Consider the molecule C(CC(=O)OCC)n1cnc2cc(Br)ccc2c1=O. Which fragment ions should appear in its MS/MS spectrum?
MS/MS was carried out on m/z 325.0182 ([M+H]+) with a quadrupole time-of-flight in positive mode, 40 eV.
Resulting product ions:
            Product m/z    relative abundance %                     Ion
                 73.030                       6                 C3H5O2+
                146.048                       4                C8H6N2O+
                181.961                       3
                207.941                       4               C8H3BrNO+
                224.966                     100              C8H6BrN2O+
                278.978                       3            C11H8BrN2O2+
                296.988                       8           C11H10BrN2O3+
Ion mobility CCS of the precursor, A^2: 166.3
